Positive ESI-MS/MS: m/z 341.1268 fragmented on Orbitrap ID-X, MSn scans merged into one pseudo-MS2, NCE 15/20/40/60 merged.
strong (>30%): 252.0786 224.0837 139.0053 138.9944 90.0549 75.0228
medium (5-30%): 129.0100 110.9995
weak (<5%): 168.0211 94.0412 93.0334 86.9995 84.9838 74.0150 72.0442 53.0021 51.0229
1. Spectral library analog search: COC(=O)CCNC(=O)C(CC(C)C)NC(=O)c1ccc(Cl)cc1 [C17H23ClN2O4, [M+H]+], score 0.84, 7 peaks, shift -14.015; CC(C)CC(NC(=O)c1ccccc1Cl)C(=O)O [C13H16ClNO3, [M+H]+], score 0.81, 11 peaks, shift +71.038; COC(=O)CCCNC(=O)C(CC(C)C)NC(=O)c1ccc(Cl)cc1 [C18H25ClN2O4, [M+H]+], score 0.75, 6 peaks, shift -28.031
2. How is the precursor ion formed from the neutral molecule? [M+H]+
3. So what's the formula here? C16H21ClN2O4
4. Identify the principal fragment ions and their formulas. 252.0786 C13H15ClNO2+; 224.0837 C12H15ClNO+; 138.9944 C7H4ClO+; 90.0549 C3H8NO2+; 75.0228 C6H3+
5. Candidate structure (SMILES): CC(C)CC(NC(=O)c1ccc(Cl)cc1)C(=O)NCCC(=O)O
